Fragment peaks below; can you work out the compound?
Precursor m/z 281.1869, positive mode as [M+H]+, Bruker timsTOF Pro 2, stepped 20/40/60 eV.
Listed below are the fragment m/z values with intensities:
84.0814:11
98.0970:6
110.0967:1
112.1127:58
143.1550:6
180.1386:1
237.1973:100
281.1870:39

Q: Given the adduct [M+H]+, what is the neutral mass? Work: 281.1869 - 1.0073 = 280.1796 Da.
How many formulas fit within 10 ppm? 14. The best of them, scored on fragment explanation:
C12H25FN2O4 -0.8 ppm, 44%
C15H24N2O3 +3.3 ppm, 99%
C13H21FN6 -5.5 ppm, 44%
C8H21FN8O2 +8.8 ppm, 45%
C10H22F2N6O -9.6 ppm, 45%
Most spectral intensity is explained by C15H24N2O3; it sits at +3.3 ppm with RDBE 5.
How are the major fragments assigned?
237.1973 C14H25N2O+, loss of carbon dioxide (CO2)
143.1550 C8H19N2+, loss of C7H6O3
112.1127 C7H14N+, loss of C8H11NO3
98.0970 C6H12N+, loss of C9H13NO3
84.0814 C5H10N+, loss of C10H15NO3
Fragments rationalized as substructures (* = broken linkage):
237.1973 *C1(C(=O)N(C)CC2CCCN2CC)CC=CC1
143.1550 *N(C)CC1CCCN1CC
112.1127 *CC1CCCN1CC
98.0970 *C1CCCN1CC
The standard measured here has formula C15H24N2O3 and structure CCN1CCCC1CN(C)C(=O)C1(C(=O)O)CC=CC1.
A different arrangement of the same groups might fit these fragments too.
